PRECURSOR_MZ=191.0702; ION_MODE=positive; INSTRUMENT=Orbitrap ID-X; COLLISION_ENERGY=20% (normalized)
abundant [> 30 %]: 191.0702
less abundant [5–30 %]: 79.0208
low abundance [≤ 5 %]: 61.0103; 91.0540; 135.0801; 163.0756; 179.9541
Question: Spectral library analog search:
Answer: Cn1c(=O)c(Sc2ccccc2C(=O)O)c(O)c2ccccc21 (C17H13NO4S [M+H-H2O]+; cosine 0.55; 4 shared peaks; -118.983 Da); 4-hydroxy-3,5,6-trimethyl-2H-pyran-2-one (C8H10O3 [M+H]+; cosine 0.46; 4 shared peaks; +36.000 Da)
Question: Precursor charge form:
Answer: [M+H]+
Question: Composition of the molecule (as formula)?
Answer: C11H10O3
Question: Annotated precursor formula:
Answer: C11H11O3+
Question: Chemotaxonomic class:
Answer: Phenylpropanoids and polyketides / Coumarins and derivatives
Question: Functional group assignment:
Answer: methoxy; benzene ring
Question: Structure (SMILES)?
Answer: COc1ccc2oc(=O)cc(C)c2c1
Question: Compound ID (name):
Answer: 6-Methoxy-4-methylcoumarin
